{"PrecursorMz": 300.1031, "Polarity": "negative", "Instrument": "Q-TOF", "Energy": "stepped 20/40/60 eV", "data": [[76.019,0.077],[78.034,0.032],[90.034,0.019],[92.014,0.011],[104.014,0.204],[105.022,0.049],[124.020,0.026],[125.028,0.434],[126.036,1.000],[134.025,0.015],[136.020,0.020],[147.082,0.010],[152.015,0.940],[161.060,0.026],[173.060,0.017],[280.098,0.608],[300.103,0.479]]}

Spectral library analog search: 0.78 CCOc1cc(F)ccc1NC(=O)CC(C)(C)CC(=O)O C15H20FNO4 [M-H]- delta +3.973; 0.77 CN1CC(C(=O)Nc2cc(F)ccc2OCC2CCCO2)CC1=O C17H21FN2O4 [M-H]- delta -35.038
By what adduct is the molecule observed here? [M-H]-
Exact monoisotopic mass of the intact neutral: 301.1114
Formulas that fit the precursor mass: C17H16FNO3 (-3.5 ppm), C11H21ClFNO5 (+3.8 ppm), C13H12FN7O (+5.4 ppm), C10H16FN7OS (-5.7 ppm), C9H17F2N3O6 (+6.1 ppm); 42 CHNOPSFCl formulas within 10 ppm
Formula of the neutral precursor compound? C17H16FNO3
Major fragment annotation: 280.098 C17H14NO3-; 152.015 C7H3FNO2-; 126.036 C6H5FNO-; 125.028 C6H4FNO-; 105.022 C6H3NO-; 104.014 C6H2NO-; 78.034 C5H4N-; 76.019 C5H2N-
Which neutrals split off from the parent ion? FH (hydrogen fluoride) to 280.098
Give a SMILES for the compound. Cc1cc2c(cc1C)C(C(=O)Nc1ccc(O)cc1F)CO2
